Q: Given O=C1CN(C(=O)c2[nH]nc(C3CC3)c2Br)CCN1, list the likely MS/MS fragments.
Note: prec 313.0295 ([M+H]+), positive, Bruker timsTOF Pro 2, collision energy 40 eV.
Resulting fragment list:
low abundance, up to 5%: m/z 156.928, 183.951
less abundant, 5 to 30%: m/z 77.039, 78.047, 105.034, 256.008
abundant, over 30%: m/z 211.982, 212.966
CCS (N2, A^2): 160.8
